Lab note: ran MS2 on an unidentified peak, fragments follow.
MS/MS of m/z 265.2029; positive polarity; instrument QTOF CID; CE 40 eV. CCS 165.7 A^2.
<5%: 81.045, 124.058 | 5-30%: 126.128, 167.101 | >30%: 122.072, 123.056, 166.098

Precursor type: [M+H]+. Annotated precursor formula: C14H25N4O+. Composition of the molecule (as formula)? C14H24N4O. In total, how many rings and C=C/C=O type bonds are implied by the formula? 5. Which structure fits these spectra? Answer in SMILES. Cc1cc(C(=O)NCCN2CCCC(C)C2)nn1C.
